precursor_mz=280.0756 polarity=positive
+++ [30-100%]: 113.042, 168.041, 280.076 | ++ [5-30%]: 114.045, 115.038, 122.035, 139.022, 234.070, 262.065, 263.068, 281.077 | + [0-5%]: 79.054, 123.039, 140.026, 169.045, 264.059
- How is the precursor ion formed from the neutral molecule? [M+H]+
- What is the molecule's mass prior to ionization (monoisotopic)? 279.0678
- Identify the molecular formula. C12H13N3O3S
- Enter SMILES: Cc1cc(C(=O)Nc2ccn(CC(=O)O)n2)sc1C
- Instrument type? Bruker timsTOF Pro 2
- Which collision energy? 20 eV
- Collision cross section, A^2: 165.5
